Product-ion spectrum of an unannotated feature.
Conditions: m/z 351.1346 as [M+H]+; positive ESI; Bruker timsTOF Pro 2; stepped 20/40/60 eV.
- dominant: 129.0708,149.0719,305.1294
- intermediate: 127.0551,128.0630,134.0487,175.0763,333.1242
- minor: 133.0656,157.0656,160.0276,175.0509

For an [M+H]+ ion, the uncharged species has mass 351.1346 - 1.0073 = 350.1273 Da.
Filtering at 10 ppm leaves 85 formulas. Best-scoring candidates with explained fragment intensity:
C11H20FN6O4P +1.6 ppm, 98%
C20H18N2O4 +1.9 ppm, 100%
C10H16F2N8O4 +3.0 ppm, 96%
C15H19ClN6O2 +4.3 ppm, 100%
C14H19N6O3P +4.9 ppm, 100%
Result: C20H18N2O4 (+1.9 ppm, RDBE 13). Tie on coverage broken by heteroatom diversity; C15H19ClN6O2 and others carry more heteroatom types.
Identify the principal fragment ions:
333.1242 C20H17N2O3+, loss of water (H2O)
305.1294 C19H17N2O2+, loss of formic acid (or H2O + CO) (CH2O2)
149.0719 C8H9N2O+, loss of C12H10O3
129.0708 C10H9+, loss of C10H10N2O4
128.0630 C10H8+, loss of C10H11N2O4
The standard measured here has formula C20H18N2O4 and structure COc1ccc(C#N)cc1NC(=O)CC1(C(=O)O)Cc2ccccc2C1.
